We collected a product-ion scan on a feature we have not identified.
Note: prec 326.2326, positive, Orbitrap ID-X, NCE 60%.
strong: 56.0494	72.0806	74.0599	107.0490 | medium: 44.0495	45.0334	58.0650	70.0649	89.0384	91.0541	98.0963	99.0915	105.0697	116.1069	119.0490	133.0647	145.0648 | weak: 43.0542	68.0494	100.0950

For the [M+H]+ case the neutral comes to 326.2326 - 1.0073 = 325.2253 Da.
Candidates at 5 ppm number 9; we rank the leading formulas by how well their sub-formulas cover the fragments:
C18H31NO4 0.0 ppm, 86%
C11H31N7O2S -2.1 ppm, 76%
C12H32N5O3P +3.2 ppm, 76%
C11H28FN7O3 +4.8 ppm, 76%
C16H33F2NOS +0.7 ppm, 73%
Consensus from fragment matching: C18H31NO4 (0.0 ppm error, RDBE 4).
Product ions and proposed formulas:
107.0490 C7H7O+, loss of C11H25NO3; hydroxybenzyl
74.0599 C3H8NO+, loss of C15H24O3
72.0806 C4H10N+, loss of C14H22O4
56.0494 C3H6N+, loss of C15H26O4
45.0334 C2H5O+, loss of C16H27NO3
Here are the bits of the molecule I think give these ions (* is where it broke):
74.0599 *CC(O)CN*
72.0806 *CNC(C)C
56.0494 *NC(C)C
Compound: Bisoprolol. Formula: C18H31NO4. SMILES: CC(C)NCC(O)COc1ccc(COCCOC(C)C)cc1.
Compound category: Benzenoids > Benzene and substituted derivatives > Benzylethers
